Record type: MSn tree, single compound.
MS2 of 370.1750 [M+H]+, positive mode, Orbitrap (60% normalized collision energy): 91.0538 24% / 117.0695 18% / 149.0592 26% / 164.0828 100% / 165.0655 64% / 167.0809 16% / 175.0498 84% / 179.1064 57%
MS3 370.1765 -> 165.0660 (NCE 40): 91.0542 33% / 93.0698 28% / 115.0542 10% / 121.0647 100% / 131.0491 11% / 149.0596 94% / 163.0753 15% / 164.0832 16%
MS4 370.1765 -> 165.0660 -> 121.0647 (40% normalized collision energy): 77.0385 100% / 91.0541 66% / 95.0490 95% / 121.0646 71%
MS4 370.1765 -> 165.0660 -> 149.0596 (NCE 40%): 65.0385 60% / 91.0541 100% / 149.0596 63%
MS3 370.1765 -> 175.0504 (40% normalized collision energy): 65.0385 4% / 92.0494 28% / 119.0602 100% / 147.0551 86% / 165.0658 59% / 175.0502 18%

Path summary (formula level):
C20H24N3O4+ -(C11H17NO2)-> C9H7N2O2+
FORMULA	C20H23N3O4
NAME	N-[1-(4,5-dimethoxy-2-methylphenyl)ethyl]-3-methyl-2-oxo-2,3-dihydro-1H-1,3-benzodiazole-5-carboxamide
SMILES	c1(C(C)NC(=O)c2ccc3[nH]c(=O)n(C)c3c2)cc(OC)c(OC)cc1C
